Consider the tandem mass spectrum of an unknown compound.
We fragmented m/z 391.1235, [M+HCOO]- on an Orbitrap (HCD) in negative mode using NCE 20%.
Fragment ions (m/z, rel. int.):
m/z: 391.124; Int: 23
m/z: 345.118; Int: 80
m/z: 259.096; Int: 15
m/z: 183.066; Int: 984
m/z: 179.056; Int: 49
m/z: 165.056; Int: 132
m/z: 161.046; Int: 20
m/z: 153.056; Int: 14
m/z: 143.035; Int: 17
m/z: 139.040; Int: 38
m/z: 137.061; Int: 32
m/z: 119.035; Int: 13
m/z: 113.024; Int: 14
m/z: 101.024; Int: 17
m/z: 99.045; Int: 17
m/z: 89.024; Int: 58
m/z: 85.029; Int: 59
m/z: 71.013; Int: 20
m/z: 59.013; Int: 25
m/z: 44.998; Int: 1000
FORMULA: C15H22O9
SMILES: OCC1=CC(O)C2C=COC(OC3OC(CO)C(O)C(O)C3O)C12
NAME: Aucubin
